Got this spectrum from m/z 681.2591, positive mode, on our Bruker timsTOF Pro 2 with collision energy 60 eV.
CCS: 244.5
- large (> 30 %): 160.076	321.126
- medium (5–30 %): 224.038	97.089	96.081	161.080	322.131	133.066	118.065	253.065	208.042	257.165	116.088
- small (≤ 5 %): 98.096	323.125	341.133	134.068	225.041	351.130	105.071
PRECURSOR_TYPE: [2M+H]+
State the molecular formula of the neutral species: C16H21FN2O3S
Q: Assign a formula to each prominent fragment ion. 224.038 C10H10NO3S+; 160.076 C10H10NO+; 97.089 C6H11N+
Q: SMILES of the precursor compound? CC(=O)N1CCc2ccc(S(=O)(=O)N3CCCC(C)(F)C3)cc21
Library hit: 1-{6-[(3-fluoro-3-methylpiperidin-1-yl)sulfonyl]-2,3-dihydro-1H-indol-1-yl}ethan-1-one
